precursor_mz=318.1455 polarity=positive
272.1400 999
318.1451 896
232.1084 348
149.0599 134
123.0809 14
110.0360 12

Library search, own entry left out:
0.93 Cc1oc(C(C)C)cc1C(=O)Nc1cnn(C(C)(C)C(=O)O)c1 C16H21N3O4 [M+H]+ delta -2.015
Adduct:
[M+H]+
Neutral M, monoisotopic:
317.1376
Formulas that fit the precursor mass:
C13H20FN3O5 (-1.5 ppm), C16H19N3O4 (+2.1 ppm), C17H20FN3S (+6.4 ppm); 41 CHNOPSFCl formulas within 10 ppm
What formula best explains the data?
C16H19N3O4
Formula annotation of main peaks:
272.1400 C15H18N3O2+, 232.1084 C12H14N3O2+, 149.0599 C9H9O2+
Name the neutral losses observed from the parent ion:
CH2O2 (formic acid (or H2O + CO)) to 272.1400
Functional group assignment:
carboxylic acid; amide; methoxy; benzene ring; pyrazole
Translate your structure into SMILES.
COc1cc(C(=O)Nc2cnn(C(C)(C)C(=O)O)c2)ccc1C
Which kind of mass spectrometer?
Bruker timsTOF Pro 2
Collision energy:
20 eV
Collision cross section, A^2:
184.5
